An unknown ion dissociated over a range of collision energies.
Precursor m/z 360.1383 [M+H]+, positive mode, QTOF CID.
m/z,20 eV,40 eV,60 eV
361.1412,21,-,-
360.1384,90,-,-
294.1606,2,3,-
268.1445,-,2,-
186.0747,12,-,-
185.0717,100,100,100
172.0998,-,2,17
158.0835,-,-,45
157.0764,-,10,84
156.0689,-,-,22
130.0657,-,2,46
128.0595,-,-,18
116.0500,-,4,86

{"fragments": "185.0717 C11H9N2O+, 158.0835 C10H10N2+, 157.0764 C10H9N2+, 130.0657 C9H8N+", "formula": "C18H21N3O3S", "smiles": "C=CCN(C(=O)c1ccc(-n2nccc2C)cc1)C1CCS(=O)(=O)C1"}
